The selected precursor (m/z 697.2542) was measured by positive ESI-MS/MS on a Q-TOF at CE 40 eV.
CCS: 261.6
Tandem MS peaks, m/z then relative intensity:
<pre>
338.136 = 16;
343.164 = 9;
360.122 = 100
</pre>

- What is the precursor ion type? [2M+Na]+
- Formula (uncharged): C20H19NO4
